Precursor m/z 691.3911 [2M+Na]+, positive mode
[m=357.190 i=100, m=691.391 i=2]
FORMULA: C17H26N4O3
FRAGMENTS: 357.190 C17H26N4NaO3+
RDBE: 7
INSTRUMENT: Bruker timsTOF Pro 2
COLLISION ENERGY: 20 eV
CCS: 250.1
